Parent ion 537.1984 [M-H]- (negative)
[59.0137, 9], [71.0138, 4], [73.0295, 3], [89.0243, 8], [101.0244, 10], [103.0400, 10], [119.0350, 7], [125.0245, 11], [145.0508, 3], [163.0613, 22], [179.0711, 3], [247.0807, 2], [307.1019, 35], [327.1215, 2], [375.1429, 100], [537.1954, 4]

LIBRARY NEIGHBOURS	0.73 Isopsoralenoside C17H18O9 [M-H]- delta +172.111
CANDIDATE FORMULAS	C23H34F4N4O2S2 (-0.5 ppm), C26H34O12 (+1.2 ppm), C23H29ClF6N6 (+1.9 ppm), C21H31F4N6O4P (-4.4 ppm), C13H33ClF5N10O3P (-4.9 ppm); 227 CHNOPSFCl formulas within 5 ppm
FORMULA	C26H34O12
FRAGMENTS	163.0613 C6H11O5-; 125.0245 C6H5O3-; 103.0400 C4H7O3-
INSTRUMENT	Orbitrap ID-X
COLLISION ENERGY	NCE 20%
